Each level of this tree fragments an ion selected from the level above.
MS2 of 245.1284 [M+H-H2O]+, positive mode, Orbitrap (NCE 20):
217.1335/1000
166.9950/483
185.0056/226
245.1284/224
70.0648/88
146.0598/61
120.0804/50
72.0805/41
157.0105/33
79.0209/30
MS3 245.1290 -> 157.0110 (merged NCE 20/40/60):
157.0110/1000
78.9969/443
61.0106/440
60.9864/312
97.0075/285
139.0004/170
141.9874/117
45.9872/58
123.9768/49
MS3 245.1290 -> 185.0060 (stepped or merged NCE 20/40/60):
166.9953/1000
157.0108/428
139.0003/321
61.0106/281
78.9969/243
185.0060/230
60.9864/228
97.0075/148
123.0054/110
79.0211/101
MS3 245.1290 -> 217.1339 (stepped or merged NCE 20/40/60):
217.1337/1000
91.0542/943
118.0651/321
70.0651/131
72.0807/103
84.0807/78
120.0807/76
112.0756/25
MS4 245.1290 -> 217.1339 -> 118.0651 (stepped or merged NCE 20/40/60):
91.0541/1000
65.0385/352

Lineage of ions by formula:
C14H17N2O2+ -(CO)-> C13H17N2O+ -(C5H9NO)-> C8H8N+
Based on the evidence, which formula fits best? C14H18N2O3. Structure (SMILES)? O=C(NCC(=O)N1CCCC1)C(O)c1ccccc1.
